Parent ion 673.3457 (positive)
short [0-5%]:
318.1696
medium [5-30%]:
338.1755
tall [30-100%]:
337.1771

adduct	[2M+H]+
formula	C18H20N6O
fragments	337.1771 C18H21N6O+
rdbe	12
instrument	Bruker timsTOF Pro 2
collision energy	20 eV
ccs	246.8
